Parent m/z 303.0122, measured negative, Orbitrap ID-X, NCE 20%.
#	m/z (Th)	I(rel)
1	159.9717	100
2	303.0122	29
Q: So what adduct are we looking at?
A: [M-H]-
Q: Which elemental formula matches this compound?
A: C12H14Cl2N2OS
Q: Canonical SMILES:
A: O1CCCC1CNC(=S)Nc1ccc(Cl)c(Cl)c1
